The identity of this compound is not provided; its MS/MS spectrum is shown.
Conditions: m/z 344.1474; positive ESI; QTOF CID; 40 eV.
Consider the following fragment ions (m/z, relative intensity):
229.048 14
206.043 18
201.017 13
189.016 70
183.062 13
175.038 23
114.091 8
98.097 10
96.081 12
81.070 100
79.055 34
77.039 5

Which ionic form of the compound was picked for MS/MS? [M+H]+. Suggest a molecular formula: C17H20F3NO3. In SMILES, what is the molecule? C(F)(F)(F)c1ccc(OCC=C)c(C(=O)NC2CCC(O)CC2)c1.
